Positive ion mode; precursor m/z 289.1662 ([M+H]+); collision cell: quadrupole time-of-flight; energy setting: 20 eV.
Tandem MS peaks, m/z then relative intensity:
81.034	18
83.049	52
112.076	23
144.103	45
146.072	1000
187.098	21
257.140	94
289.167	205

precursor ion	C15H21N4O2+
neutral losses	CH4O (methanol) to 257.140
formula	C15H20N4O2
rdbe	8
smiles	COC1(CNCc2nncn2-c2ccccc2)CCOC1
